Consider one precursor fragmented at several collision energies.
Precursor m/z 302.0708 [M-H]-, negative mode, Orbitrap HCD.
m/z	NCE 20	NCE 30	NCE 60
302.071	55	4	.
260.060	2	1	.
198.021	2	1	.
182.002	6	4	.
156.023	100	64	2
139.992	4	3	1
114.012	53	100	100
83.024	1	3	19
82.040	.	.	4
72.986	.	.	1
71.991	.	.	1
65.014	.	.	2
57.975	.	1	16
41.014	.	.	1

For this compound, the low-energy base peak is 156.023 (C5H6N3OS-) and the high-energy base peak is 114.012 (C3H4N3S-).
{"fragments": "156.023 C5H6N3OS-, 114.012 C3H4N3S-, 83.024 C3H3N2O-", "formula": "C13H13N5O2S", "smiles": "CC(=O)Nc1nnc(CC(=O)NN=Cc2ccccc2)s1", "name": "N-{5-[2-(2-benzylidenehydrazino)-2-oxoethyl]-1,3,4-thiadiazol-2-yl}acetamide"}
